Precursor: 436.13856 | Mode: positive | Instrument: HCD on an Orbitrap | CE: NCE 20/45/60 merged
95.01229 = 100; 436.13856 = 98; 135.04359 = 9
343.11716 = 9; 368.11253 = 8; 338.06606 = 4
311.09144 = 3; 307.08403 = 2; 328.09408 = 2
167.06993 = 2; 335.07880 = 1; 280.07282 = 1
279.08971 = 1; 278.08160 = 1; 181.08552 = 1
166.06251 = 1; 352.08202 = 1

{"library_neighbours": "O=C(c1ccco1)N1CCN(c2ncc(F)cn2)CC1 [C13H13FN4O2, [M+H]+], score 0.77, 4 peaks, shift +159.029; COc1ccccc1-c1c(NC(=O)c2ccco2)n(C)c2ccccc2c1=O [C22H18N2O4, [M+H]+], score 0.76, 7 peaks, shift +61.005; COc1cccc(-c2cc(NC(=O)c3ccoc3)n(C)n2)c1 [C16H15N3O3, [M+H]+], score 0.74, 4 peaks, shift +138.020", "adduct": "[M+H]+", "neutral_mass": "435.1318", "candidate_formulas": "C15H31FNO6PS2 (-0.4 ppm), C24H21NO7 (-1.2 ppm), C17H27ClFN5OS2 (-3.8 ppm), C25H17N5O3 (-4.3 ppm); 106 CHNOPSFCl formulas within 5 ppm", "formula": "C24H21NO7", "groups": "amide; methoxy; benzene ring; furan", "smiles": "COc1cc(-c2c(NC(=O)c3ccco3)oc3c(C)cccc3c2=O)cc(OC)c1OC"}
